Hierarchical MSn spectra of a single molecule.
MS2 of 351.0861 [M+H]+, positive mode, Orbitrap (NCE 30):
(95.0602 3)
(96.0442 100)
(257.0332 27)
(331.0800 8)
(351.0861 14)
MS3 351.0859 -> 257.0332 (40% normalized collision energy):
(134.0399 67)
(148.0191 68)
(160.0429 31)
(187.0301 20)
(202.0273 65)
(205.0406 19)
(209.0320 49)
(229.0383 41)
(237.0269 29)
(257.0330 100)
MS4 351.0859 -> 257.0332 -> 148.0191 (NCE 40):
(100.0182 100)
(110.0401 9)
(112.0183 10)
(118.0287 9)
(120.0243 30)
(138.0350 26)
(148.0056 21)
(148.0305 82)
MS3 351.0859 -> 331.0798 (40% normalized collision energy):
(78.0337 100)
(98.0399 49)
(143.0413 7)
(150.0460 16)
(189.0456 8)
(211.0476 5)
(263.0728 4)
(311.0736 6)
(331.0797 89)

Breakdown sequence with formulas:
C16H11F4N4O+ -(C5H6N2)-> C11H5F4N2O+
C16H11F4N4O+ -(FH)-> C16H10F3N4O+
Best-fit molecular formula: C16H10F4N4O. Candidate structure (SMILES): O=C(Nc1ccncc1)c1cnn(-c2ccccc2F)c1C(F)(F)F.
